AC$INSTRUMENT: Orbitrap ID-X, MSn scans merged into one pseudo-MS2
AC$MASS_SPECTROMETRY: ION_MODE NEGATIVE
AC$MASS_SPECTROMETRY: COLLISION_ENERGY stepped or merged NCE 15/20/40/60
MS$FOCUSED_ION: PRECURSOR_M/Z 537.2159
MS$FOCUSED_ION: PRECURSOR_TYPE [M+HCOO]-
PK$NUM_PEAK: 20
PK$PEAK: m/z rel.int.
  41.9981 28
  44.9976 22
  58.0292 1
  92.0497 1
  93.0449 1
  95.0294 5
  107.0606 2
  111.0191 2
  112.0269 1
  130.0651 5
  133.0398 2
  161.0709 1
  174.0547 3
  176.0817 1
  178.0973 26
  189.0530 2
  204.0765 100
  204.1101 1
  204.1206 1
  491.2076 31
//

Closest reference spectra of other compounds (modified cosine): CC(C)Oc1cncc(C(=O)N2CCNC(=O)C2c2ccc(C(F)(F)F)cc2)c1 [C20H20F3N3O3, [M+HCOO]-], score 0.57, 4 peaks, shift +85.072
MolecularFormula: C27H29FN4O4
Q: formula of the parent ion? C28H30FN4O6-
Interpreted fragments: 491.2076 C27H28FN4O4-, 41.9981 CNO-
Mass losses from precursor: CH2O2 (formic acid from the adduct) to 491.2076
Canonical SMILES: COc1cc2c(cc1OC)C(c1ccc(F)cc1)N(C(=O)NC(C)C(=O)NCc1ccccn1)CC2
